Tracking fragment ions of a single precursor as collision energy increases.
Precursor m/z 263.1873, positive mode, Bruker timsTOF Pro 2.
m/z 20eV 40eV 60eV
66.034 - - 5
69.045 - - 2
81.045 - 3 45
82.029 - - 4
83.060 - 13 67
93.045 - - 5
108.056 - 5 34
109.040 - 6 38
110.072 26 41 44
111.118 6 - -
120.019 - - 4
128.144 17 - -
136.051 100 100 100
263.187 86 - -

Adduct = [M+H]+
Formula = C14H22N4O
Smiles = Cc1ncc(NC(=O)NCC2CCCCCC2)cn1
